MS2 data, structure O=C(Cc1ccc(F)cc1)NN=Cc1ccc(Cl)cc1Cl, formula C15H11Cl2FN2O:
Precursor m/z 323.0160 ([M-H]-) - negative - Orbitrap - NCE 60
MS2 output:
mz = [41.998,109.046,115.029,134.040,135.024,151.006];
intensity = [74,5,19,71,49,100];
